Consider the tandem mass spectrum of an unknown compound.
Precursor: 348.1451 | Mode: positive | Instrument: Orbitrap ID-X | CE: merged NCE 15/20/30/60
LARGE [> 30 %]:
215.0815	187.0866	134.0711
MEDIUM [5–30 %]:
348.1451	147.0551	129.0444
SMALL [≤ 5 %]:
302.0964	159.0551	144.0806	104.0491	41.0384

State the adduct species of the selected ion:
[M+H]+
Chemical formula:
C19H17N5O2
Identify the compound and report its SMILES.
CCC(C(=O)Nc1nc2ccccc2[nH]1)n1cnc2ccccc2c1=O
